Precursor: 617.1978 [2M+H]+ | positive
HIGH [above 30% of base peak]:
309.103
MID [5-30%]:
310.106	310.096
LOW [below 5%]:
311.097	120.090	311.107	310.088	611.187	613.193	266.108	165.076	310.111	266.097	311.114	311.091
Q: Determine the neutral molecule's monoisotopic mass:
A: 308.0943
Q: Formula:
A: C13H16N4O3S
Q: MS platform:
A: Bruker timsTOF Pro 2
Q: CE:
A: 20 eV
Q: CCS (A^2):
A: 225.2
